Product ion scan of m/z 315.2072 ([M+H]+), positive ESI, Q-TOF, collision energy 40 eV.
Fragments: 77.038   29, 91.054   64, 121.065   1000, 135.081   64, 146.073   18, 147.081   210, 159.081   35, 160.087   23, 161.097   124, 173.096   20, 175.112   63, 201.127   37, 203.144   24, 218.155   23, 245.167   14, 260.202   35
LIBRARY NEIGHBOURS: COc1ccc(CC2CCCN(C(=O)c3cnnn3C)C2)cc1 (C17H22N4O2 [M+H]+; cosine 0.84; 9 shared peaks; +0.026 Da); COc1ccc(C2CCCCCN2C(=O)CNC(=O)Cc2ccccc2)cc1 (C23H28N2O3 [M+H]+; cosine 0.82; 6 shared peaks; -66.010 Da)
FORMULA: C19H26N2O2
SMILES: c1cc(OC)ccc1CCC1CCN(C(=O)C(C)(C)C#N)CC1
NAME: 3-{4-[2-(4-methoxyphenyl)ethyl]piperidin-1-yl}-2,2-dimethyl-3-oxopropanenitrile
